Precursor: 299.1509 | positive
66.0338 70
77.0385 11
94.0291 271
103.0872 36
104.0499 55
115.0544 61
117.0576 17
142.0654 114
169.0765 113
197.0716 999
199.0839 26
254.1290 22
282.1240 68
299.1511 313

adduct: [M+H]+
formula: C16H18N4O2
groups: amide, benzene ring, pyrimidine
smiles: CCN(CC(N)=O)C(=O)c1cnc(-c2ccccc2)nc1C
instrument: Bruker timsTOF Pro 2
collision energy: stepped 20/40/60 eV
ccs: 172.5
